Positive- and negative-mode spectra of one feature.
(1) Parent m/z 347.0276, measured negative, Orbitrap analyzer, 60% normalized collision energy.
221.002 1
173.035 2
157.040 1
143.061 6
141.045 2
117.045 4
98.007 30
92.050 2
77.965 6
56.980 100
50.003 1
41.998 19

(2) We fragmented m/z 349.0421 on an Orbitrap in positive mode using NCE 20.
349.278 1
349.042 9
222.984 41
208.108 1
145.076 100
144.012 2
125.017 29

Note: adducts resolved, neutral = 348.0349 from 347.0276 as [M-H]-; 348.0348 from 349.0421 as [M+H]+.
Neutral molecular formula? C14H12N4O3S2
Interpreted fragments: from the [M-H]- precursor, 98.007 C4H4NS-, 77.965 NO2S-, 41.998 CNO-
Annotated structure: Cc1ncc(C(=O)NS(=O)(=O)c2cnn(-c3ccccc3)c2)s1
